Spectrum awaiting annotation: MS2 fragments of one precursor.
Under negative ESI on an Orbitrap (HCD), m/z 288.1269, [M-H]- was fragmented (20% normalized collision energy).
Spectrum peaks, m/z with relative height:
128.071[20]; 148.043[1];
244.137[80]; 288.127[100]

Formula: C13H23NO4S
Smiles: CC1CN(S(=O)(=O)CC2CCCCC2)CC1C(=O)O
